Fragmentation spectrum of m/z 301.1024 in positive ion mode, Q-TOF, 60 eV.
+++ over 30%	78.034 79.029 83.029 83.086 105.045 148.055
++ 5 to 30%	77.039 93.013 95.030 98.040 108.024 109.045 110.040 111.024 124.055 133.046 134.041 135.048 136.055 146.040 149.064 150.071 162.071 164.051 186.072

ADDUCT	[M+H]+
NEUTRAL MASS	300.0944
CANDIDATE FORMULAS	C13H17FN2O3S (+2.4 ppm), C7H18FN6O2PS (+5.9 ppm), C10H21O8P (-7.6 ppm); 48 CHNOPSFCl formulas within 10 ppm
FORMULA	C13H17FN2O3S
DIAGNOSTIC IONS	109.045 = fluorobenzyl; 77.039 = phenyl
GROUPS	amide, sulfonamide, benzene ring, aryl fluoride
SMILES	CC(=C)CC(C)C(=O)Nc1ccc(F)c(S(N)(=O)=O)c1
NAME	N-(4-fluoro-3-sulfamoylphenyl)-2,4-dimethylpent-4-enamide
